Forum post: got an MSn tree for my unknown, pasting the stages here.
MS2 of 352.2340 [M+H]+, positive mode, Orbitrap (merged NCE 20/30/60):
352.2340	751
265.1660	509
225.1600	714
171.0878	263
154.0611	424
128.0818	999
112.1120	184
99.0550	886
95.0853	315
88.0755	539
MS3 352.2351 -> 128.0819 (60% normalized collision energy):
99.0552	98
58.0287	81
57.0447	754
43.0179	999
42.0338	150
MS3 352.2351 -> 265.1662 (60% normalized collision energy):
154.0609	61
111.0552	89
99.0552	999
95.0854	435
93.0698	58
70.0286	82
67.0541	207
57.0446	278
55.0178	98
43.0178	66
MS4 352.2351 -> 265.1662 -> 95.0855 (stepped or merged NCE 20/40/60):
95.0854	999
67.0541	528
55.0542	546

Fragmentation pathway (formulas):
C17H30N5O3+ -(C12H20N2O2)-> C5H10N3O+
C17H30N5O3+ -(C4H9NO)-> C13H21N4O2+ -(C6H10N4O2)-> C7H11+
Formula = C17H29N5O3
Smiles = Cc1noc(CCNC(=O)NCC2(N3CCOCC3)CCCCC2)n1
